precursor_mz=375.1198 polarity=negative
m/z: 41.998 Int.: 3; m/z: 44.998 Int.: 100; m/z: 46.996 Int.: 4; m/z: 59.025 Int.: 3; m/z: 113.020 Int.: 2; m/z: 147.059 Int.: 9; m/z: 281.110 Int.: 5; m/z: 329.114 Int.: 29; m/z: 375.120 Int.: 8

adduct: [M+HCOO]-
candidate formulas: C15H20F2N2O2S (+0.7 ppm), C14H22ClF3O3 (+1.9 ppm), C11H19N6O4P (+3.2 ppm), C18H19FN2OS (+4.2 ppm), C13H25F2O3PS (-4.3 ppm); 33 CHNOPSFCl formulas within 5 ppm
formula: C15H20F2N2O2S
precursor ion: C16H21F2N2O4S-
fragments: 329.114 C15H19F2N2O2S-, 281.110 C14H15F2N2O2-, 147.059 C5H11N2OS-, 46.996 CH3S-, 41.998 CNO-
diagnostic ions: 41.998 = cyanate
groups: urea; thioether; benzene ring; aryl fluoride
smiles: CC(CSC)NC(=O)NC1CCOC1c1ccc(F)c(F)c1
instrument: Orbitrap ID-X
collision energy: NCE 15/20/60 merged
